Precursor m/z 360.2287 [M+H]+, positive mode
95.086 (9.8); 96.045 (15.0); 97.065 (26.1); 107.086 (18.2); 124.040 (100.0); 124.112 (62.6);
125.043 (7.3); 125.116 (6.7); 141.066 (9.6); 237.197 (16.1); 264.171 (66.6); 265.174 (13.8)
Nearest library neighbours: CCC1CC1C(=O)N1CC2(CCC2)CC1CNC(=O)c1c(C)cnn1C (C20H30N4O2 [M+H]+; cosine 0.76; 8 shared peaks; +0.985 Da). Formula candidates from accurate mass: C13H29N9OS (-0.4 ppm), C20H29N3O3 (+1.5 ppm), C10H30FN9O2S (-3.6 ppm), C18H28F3N3O (+8.3 ppm), C25H29NO (-9.7 ppm); 28 CHNOPSFCl formulas within 10 ppm. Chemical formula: C20H29N3O3. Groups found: amide; pyrrolidine. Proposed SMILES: CCC1CC1C(=O)NCC1C2CCCC1N(C(=O)CCc1ccon1)C2. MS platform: Bruker timsTOF Pro 2. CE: 40 eV. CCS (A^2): 186.6.
